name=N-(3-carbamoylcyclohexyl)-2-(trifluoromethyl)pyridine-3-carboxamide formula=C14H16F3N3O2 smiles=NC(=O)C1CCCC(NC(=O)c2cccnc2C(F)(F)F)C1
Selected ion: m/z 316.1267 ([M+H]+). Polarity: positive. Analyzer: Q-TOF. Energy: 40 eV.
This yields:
96.0248=3; 144.0265=2; 146.0223=55; 174.0171=100
CCS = 164.4
